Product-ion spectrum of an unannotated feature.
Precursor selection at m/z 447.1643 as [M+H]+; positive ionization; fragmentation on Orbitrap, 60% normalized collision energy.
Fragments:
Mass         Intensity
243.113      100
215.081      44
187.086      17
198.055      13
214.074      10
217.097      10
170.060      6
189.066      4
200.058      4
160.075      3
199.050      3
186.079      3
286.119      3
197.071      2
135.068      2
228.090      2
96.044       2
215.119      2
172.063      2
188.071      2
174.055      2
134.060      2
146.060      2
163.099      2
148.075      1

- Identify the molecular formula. C22H21F3N4O3
- Please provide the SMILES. CCOc1ccc(-c2ccc(=O)n(CCNC(=O)Nc3ccc(C(F)(F)F)cc3)n2)cc1
